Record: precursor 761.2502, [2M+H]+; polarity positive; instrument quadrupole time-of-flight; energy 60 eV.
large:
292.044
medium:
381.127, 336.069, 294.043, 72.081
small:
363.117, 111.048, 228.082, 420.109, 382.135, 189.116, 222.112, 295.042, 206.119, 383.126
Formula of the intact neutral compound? C18H21FN2O4S. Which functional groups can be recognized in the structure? amide, alcohol, aniline nitrogen, sulfonamide, benzene ring, aryl fluoride. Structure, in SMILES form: OCCN(CC)C(=O)c1cc(S(=O)(=O)Nc2ccc(F)cc2)ccc1C.
